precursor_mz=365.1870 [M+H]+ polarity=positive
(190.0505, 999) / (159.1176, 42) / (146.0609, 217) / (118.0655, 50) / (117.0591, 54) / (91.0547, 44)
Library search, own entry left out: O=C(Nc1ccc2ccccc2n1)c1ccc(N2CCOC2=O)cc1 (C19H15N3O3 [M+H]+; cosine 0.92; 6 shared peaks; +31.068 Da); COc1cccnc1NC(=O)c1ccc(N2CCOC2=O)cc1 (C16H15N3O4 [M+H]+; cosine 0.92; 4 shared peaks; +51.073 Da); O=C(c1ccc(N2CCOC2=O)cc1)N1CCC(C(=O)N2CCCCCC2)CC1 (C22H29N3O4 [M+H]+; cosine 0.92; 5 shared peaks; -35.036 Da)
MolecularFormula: C22H24N2O3
Give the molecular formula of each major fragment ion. 190.0505 C10H8NO3+; 146.0609 C9H8NO+; 117.0591 C8H7N+
Output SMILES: Cc1cc(C)cc(C2CCN(C(=O)c3ccc(N4CCOC4=O)cc3)C2)c1
So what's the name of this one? 3-{4-[3-(3,5-dimethylphenyl)pyrrolidine-1-carbonyl]phenyl}-1,3-oxazolidin-2-one
Instrument: Bruker timsTOF Pro 2
Energy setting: 40 eV
CCS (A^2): 199.1
